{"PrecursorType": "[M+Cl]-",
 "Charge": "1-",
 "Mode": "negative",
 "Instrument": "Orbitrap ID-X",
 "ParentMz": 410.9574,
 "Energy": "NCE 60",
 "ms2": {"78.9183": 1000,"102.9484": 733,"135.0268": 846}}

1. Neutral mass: 375.9881
2. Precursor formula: C16H13BrClN2O2S-
3. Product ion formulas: 135.0268 C8H7S-, 78.9183 Br-
4. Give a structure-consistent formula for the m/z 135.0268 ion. C8H7S-
5. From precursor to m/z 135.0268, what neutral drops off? C8H6BrClN2O2
6. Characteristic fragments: 78.9183 = bromide
7. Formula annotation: C16H13BrN2O2S
8. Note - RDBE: 11
9. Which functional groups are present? amide; pyridine; furan; thiophene; aryl bromide
10. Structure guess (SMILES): O=C(NCC(c1ccsc1)c1ccco1)c1cncc(Br)c1
